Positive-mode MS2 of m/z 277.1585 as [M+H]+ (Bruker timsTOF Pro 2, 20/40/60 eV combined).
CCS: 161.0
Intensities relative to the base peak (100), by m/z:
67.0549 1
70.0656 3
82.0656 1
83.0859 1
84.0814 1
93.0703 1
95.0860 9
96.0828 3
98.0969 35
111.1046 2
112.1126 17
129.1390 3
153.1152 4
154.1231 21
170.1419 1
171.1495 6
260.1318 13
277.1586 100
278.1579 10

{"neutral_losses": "H3N (ammonia) to 260.1318", "formula": "C12H24N2O3S", "smiles": "CC1CCCNC1CNC(=O)CS(=O)(=O)C(C)C"}
